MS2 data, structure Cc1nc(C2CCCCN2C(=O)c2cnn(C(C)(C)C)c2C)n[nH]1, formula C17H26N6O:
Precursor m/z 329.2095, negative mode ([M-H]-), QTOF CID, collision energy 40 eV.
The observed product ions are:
(329.2071, 6) [C17H25N6O-] (191.0937, 14) [C9H11N4O-] (180.1135, 13) [C9H14N3O-] (165.1144, 38) [C8H13N4-] (149.0856, 4)
(148.0884, 100) [C8H10N3-] (137.1087, 19) [C8H13N2-] (132.0564, 23) [C7H6N3-] (124.0520, 7) [C5H6N3O-] (121.0768, 10) [C7H9N2-]
(95.0466, 3) (81.0453, 10) [C4H5N2-]
Collision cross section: 193.7
